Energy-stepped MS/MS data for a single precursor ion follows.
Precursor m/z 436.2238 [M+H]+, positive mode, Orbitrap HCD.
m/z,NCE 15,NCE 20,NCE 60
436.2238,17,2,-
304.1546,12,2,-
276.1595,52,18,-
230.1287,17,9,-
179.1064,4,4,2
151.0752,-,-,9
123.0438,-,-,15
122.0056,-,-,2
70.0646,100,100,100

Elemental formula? C25H29N3O4. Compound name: 2-(3,4-DIETHOXYPHENYL)-1-{2-[3-(2-METHYLPHENYL)-1,2,4-OXADIAZOL-5-YL]PYRROLIDIN-1-YL}ETHAN-1-ONE. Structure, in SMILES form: CCOc1ccc(CC(=O)N2CCCC2c2nc(-c3ccccc3C)no2)cc1OCC.
